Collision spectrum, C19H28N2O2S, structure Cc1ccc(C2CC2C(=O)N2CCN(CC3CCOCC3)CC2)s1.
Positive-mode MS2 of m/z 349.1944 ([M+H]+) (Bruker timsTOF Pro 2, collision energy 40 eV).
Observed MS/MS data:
{99.0811 → 142, 131.0500 → 142, 132.0577 → 345, 137.0429 → 1000, 147.0271 → 292, 150.0145 → 425, 165.0378 → 691, 185.1659 → 210}
